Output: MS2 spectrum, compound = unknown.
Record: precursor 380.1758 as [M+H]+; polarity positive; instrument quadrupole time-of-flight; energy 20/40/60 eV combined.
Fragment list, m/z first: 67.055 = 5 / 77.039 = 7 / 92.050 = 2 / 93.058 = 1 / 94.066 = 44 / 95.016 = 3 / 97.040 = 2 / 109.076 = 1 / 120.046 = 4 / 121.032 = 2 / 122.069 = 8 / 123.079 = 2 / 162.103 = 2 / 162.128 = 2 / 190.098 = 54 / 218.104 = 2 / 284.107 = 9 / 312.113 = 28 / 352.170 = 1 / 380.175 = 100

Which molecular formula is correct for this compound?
C17H25N5O3S
Proposed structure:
CCS(=O)(=O)CCc1noc(C2CCc3nnn(C4CCCC4)c3C2)n1
